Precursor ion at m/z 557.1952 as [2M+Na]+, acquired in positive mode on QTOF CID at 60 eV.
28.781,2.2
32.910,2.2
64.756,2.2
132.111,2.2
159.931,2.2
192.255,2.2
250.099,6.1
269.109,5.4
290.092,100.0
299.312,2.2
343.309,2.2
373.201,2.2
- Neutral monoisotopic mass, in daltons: 267.1026
- Give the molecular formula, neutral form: C14H18ClNO2
- Structural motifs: amide, alcohol, benzene ring, pyrrolidine, aryl chloride
- Inferred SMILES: Cc1cc(Cl)c(C(=O)N2CCCC2CO)cc1C
